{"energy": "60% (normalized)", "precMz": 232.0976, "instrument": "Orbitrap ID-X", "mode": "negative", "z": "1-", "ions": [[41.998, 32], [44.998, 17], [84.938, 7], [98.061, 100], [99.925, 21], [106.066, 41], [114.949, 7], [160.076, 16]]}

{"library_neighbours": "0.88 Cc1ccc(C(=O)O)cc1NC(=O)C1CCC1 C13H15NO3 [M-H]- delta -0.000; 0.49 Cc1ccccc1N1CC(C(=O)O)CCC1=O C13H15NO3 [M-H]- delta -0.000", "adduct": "[M-H]-", "formula": "C13H15NO3", "precursor_ion": "C13H14NO3-", "fragments": "106.066 C7H8N-, 98.061 C5H8NO-, 44.998 CHO2-, 41.998 CNO-", "smiles": "Cc1ccc(NC(=O)C2CCC2)cc1C(=O)O", "name": "5-(Cyclobutanecarboxamido)-2-methylbenzoic acid"}
